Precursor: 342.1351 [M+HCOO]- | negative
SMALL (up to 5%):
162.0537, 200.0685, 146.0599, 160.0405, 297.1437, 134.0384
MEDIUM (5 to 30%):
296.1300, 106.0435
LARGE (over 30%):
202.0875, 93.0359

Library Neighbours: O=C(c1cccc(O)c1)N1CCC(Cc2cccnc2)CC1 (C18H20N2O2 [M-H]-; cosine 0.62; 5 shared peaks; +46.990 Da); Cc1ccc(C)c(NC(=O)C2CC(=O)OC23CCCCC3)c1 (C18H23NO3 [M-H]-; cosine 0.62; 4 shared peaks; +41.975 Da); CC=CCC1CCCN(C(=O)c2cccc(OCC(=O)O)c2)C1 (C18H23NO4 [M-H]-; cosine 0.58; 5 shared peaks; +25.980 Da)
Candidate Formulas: C18H19NO3 (+1.4 ppm), C9H24N5O2PS (-6.5 ppm), C12H24ClNO5 (+8.7 ppm); 27 CHNOPSFCl formulas within 10 ppm
Formula: C18H19NO3
Fragments: 296.1300 C18H18NO3-, 202.0875 C12H12NO2-, 106.0435 C7H6O-, 93.0359 C6H5O-
Name: 2-methyl-5-[(3S)-3-phenoxypyrrolidine-1-carbonyl]phenol
Smiles: N1(C(=O)c2ccc(C)c(O)c2)CCC(Oc2ccccc2)C1
Instrument: Bruker timsTOF Pro 2
Collision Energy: 40 eV
Ccs: 183.4
